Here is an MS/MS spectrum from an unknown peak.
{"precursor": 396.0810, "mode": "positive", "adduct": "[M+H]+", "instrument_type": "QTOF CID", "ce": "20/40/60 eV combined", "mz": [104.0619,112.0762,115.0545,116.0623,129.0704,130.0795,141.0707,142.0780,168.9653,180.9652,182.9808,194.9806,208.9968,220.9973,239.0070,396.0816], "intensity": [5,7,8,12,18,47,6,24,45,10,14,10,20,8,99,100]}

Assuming [M+H]+, what neutral mass results? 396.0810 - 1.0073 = 395.0737 Da.
The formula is C18H22BrNO4 (+1.3 ppm, RDBE 8).
Peak-by-peak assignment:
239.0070 C11H12BrO+, loss of C7H11NO3
208.9968 C10H10Br+, loss of C8H13NO4
194.9806 C9H8Br+, loss of C9H15NO4
182.9808 C8H8Br+, loss of C10H15NO4
180.9652 C8H6Br+, loss of C10H17NO4
168.9653 C7H6Br+, loss of C11H17NO4
142.0780 C11H10+, loss of C7H13BrNO4
130.0795 C10H10+, loss of C8H13BrNO4
129.0704 C10H9+, loss of C8H14BrNO4
Bond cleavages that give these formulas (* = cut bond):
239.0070 *C1(c2cccc(Br)c2)CCOCC1
The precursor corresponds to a C18H22BrNO4 species with structure CC1(C(=O)O)CCN(C(=O)C2(c3cccc(Br)c3)CCOCC2)C1.
